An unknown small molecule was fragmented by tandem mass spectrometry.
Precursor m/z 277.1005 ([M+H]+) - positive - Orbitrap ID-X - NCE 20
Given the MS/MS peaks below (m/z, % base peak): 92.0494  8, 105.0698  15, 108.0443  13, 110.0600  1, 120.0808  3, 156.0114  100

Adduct [M+H]+ -> M = 277.1005 - 1.0073 = 276.0932 Da
Of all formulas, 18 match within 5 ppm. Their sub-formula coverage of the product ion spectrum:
C14H16N2O2S -0.1 ppm, 100%
C12H10F2N6 -1.0 ppm, 90%
C9H17ClN6S +3.0 ppm, 19%
C11H14F2N2O4 +3.8 ppm, 29%
C11H17FN2O3S -4.2 ppm, 100%
Parsimony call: C14H16N2O2S (-0.1 ppm, RDBE 8) beats C11H17FN2O3S, which covers the fragments equally but needs more heteroatom kinds.
Formulas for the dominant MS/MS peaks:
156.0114 C6H6NO2S+, loss of C8H11N
105.0698 C8H9+, loss of C6H8N2O2S
92.0494 C6H6N+, loss of C8H11NO2S
Candidate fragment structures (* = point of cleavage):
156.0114 *S(=O)(=O)c1ccc(N)cc1
105.0698 *CCc1ccccc1
92.0494 *c1ccc(N)cc1
The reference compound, N(CCc1ccccc1)S(=O)(=O)c1ccc(N)cc1, has the formula C14H16N2O2S.
Is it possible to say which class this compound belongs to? Benzene and substituted derivatives / Benzenesulfonamides
